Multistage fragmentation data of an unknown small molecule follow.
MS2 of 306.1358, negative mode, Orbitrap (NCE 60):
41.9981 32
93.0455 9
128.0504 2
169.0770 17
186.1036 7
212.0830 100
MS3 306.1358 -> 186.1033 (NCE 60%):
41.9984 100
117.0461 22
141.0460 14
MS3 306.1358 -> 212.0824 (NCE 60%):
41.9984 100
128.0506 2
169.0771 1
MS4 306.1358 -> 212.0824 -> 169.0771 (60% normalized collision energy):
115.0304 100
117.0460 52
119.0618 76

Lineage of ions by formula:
C17H16N5O- -(C6H4N2O)-> C11H12N3-
C17H16N5O- -(C5H6N2)-> C12H10N3O- -(CHNO)-> C11H9N2-
1. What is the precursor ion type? [M-H]-
2. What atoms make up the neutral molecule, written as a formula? C17H17N5O
3. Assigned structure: Cc1cnc(C(=O)Nc2cccc(-c3nc(C)c(C)[nH]3)c2)cn1
